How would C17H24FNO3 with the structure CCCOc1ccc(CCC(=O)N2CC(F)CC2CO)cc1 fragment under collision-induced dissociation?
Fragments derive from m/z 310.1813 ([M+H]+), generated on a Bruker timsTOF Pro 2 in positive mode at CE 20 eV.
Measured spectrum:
120.082 100
310.182 47
102.072 22
149.097 18
107.050 3
292.171 2
